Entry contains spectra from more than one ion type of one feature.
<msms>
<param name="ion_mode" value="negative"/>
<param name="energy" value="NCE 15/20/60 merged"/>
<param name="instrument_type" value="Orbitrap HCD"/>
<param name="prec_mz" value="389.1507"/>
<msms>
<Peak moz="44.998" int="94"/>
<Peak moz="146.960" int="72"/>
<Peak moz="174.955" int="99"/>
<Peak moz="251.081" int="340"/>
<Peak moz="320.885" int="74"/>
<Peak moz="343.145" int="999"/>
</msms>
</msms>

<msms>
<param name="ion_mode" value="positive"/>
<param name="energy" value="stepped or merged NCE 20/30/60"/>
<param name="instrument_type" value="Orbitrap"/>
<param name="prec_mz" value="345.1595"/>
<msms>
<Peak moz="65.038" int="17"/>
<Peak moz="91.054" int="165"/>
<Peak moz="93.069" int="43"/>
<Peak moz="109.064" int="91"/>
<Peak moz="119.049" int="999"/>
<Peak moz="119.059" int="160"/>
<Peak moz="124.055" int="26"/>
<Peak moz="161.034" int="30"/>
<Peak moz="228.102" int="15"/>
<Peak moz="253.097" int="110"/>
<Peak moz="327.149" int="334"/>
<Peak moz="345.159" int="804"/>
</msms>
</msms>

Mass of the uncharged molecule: 344.1525 from 389.1507 as [M+HCOO]-, 344.1522 from 345.1595 as [M+H]+.
1. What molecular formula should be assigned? C22H20N2O2
2. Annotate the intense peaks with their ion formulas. from the [M+HCOO]- precursor, 343.145 C22H19N2O2-; 251.081 C15H11N2O2-
3. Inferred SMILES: Cc1ccc(C(=O)Nc2cccc(NC(=O)c3ccc(C)cc3)c2)cc1
